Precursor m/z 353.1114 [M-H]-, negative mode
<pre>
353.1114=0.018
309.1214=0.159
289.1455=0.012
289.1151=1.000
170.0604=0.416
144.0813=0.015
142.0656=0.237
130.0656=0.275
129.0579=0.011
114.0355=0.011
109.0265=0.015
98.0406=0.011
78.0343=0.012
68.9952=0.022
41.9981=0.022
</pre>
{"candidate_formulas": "C13H16F2N8S (0.0 ppm), C17H17F3N2O3 (-1.3 ppm), C14H24ClFN2O3S (+1.9 ppm), C13H24FN2O4PS (+2.4 ppm); 47 CHNOPSFCl formulas within 5 ppm", "formula": "C17H17F3N2O3", "neutral_losses": "CO2 (carbon dioxide) to 309.1214", "diagnostic_ions": "41.9981 = cyanate", "rdbe": "9", "smiles": "C1N(C(=O)Cn2c(C)cc3ccccc32)CCC1(C(=O)O)C(F)(F)F", "instrument": "Orbitrap ID-X", "collision_energy": "stepped or merged NCE 15/20/60"}
